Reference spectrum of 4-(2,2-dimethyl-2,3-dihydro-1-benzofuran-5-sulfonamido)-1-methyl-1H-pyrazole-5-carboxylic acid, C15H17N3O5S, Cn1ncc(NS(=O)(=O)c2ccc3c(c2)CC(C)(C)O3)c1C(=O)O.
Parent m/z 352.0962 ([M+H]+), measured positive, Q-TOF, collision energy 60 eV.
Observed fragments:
77.040:16[C6H5+] 91.055:100[C7H7+] 96.056:73[C4H6N3+] 97.011:39[C5H5S+] 103.055:18[C8H7+] 104.062:17[C8H8+] 105.070:15[C8H9+] 107.050:24[C7H7O+] 115.055:18[C9H7+] 117.071:30[C9H9+] 119.086:22[C9H11+] 125.006:18[C6H5OS+] 131.050:29[C9H7O+] 132.057:29 133.065:18[C9H9O+] 145.066:18[C10H9O+] 146.073:27 147.081:25[C10H11O+] 153.001:15[C7H5O2S+] 195.048:56[C10H11O2S+]
